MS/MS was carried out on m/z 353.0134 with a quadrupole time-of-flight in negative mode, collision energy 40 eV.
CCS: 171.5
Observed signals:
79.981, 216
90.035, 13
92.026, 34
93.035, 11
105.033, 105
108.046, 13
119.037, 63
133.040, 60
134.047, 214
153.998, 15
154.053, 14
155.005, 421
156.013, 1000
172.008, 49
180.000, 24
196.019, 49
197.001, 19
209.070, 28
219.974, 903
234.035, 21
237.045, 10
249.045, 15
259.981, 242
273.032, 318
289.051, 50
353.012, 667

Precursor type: [M-H]-. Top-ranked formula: C11H10N6O4S2. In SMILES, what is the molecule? c1ccc(S(=O)(=O)Nc2nc3ncccn3n2)cc1S(N)(=O)=O. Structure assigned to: N1-{[1,2,4]triazolo[1,5-a]pyrimidin-2-yl}benzene-1,3-disulfonamide.
